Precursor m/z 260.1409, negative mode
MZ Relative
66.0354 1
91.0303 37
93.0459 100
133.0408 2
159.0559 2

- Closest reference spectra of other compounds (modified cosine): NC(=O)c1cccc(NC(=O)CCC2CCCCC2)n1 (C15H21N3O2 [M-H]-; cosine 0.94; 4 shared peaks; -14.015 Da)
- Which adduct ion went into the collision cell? [M-H]-
- What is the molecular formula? C14H19N3O2
- Parent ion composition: C14H18N3O2-
- Assign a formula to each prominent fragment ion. 93.0459 C5H5N2-; 91.0303 C5H3N2-
- Predicted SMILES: CCCC1CC1C(=O)Nc1cccc(C(=O)NC)n1
- MS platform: Bruker timsTOF Pro 2
- Collision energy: 60 eV
- Collision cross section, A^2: 170.9
